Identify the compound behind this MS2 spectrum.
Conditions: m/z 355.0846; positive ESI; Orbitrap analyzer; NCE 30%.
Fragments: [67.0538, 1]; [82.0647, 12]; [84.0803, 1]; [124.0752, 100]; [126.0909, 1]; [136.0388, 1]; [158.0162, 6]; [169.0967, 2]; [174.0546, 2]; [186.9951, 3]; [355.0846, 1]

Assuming [M+H]+, what neutral mass results? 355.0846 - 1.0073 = 354.0773 Da.
Taking C16H16ClFN2O4 from the 63 candidates at 5 ppm (-2.7 ppm error, RDBE 9).
Subformula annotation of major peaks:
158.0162 C7H6ClFN+, loss of C9H11NO4
124.0752 C7H10NO+, loss of C9H7ClFNO3
82.0647 C5H8N+, loss of C11H9ClFNO4
Fragment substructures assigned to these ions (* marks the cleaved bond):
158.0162 *NC(*)c1ccc(Cl)c(F)c1
124.0752 *C(C)c1c(C)noc1C
Final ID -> Cc1noc(C)c1C(C)C(=O)NC(C(=O)O)c1ccc(Cl)c(F)c1 | C16H16ClFN2O4
